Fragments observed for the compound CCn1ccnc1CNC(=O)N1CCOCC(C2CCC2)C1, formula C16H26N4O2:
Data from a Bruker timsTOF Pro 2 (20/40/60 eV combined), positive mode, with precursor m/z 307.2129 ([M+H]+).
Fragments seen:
307.2134(5) = C16H27N4O2+;
156.1388(11) = C9H18NO+;
152.0825(100) = C7H10N3O+;
109.0765(63) = C6H9N2+;
81.0453(13) = C4H5N2+
Ion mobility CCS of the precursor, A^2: 175.9
